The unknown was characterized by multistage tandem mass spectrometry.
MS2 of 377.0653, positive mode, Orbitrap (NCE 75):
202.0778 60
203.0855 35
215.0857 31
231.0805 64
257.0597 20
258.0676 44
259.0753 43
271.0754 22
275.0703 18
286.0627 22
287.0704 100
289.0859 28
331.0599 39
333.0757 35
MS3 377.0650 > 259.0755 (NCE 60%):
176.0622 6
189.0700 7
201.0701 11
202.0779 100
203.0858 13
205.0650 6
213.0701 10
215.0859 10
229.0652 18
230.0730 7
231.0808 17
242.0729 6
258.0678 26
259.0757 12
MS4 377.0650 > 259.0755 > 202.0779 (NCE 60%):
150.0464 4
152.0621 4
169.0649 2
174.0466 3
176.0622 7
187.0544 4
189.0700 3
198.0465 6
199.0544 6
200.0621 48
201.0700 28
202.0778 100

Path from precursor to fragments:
C21H13O7+ -(C3H2O5)-> C18H11O2+
Question: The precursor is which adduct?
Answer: [M+H]+
Question: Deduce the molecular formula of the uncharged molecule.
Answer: C21H12O7
Question: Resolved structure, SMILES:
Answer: O=C(O)c1ccc2c(c1)C1(OC2=O)c2ccc(O)cc2Oc2cc(O)ccc21
Question: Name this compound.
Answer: 6-Carboxyfluorescein
